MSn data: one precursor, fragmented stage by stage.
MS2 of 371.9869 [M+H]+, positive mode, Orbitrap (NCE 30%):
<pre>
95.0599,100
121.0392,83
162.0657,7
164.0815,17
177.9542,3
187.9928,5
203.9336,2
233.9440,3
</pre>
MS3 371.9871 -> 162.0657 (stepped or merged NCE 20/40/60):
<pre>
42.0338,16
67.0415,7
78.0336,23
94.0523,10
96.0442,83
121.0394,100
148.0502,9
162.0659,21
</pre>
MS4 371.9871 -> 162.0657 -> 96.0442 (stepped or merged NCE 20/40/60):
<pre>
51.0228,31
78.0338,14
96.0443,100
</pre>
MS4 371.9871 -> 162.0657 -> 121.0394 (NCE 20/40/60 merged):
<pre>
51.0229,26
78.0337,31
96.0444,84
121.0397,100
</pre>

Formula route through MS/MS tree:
C13H11ClN3O4S2+ -(C5H3ClO3S2)-> C8H8N3O+ -(C2H3N)-> C6H5N2O+
Formula: C13H10ClN3O4S2
Name: Lornoxicam
Smiles: CN1C(C(=O)Nc2ccccn2)=C(O)c2sc(Cl)cc2S1(=O)=O
